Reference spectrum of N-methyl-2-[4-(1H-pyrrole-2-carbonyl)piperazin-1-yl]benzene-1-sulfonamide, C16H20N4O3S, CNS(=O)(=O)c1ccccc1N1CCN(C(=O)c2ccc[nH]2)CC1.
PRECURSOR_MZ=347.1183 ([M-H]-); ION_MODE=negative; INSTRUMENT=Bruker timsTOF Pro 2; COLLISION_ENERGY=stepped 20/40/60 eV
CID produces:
above 30% of base peak: 347.119 [C16H19N4O3S-] 254.097 [C11H16N3O2S-] 185.039 [C7H9N2O2S-]. 5-30%: 211.055 [C9H11N2O2S-] 156.012 [C6H6NO2S-] 135.056 [C7H7N2O-] 93.997 [CH4NO2S-] 92.051 [C6H6N-]. below 5%: 184.043 [C8H10NO2S-] 170.027 [C7H8NO2S-] 64.971 [HO2S-].
CCS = 174.2
